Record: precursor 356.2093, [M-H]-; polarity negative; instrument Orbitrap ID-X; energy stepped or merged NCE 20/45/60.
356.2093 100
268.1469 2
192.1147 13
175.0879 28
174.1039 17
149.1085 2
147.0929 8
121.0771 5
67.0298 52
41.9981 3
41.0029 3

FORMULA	C19H27N5O2
PRECURSOR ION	C19H26N5O2-
SMILES	O=C(CCc1n[nH]c2c1CCCC2)NC1CC(Cn2cccn2)CC1O
